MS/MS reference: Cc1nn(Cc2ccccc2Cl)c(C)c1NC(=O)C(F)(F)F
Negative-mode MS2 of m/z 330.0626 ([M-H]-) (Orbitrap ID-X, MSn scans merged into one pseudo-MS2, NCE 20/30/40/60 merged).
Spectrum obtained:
[[68.9952,100],[136.0514,5],[148.0515,3],[260.0591,28],[330.0617,43]]
